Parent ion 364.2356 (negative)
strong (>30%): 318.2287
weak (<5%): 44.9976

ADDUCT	[M+HCOO]-
NEUTRAL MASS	319.2372
CANDIDATE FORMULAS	C17H29N5O (+0.6 ppm), C15H34N3O2P (-4.6 ppm), C16H33NO5 (+4.8 ppm); 5 CHNOPSFCl formulas within 5 ppm
FORMULA	C17H29N5O
PRECURSOR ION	C18H30N5O3-
SMILES	CC1(C)CC(=NNC(=O)c2cc(C(C)(C)C)[nH]n2)CC(C)(C)N1
INSTRUMENT	Orbitrap ID-X
COLLISION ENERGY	NCE 20
